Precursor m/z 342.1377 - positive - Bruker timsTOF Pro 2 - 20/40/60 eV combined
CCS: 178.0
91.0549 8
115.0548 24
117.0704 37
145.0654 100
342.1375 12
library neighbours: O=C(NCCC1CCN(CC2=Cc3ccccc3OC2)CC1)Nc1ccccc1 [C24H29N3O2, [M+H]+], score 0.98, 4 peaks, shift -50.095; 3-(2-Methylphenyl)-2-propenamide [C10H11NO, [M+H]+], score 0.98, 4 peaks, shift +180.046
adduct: [M+H]+
formula: C19H20ClN3O
fragments: 145.0654 C10H9O+, 117.0704 C9H9+, 115.0548 C9H7+, 91.0549 C7H7+
diagnostic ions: 91.0549 = benzyl/tropylium
rdbe: 11
smiles: O=C(c1cccc2c1CCC2)N1CCN(c2ncccc2Cl)CC1
